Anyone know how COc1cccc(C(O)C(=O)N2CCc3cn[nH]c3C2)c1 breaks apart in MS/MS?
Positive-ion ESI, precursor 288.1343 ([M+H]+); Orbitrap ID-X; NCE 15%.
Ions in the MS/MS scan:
122.0712 / 100
242.1291 / 57
270.1242 / 23
288.1348 / 4
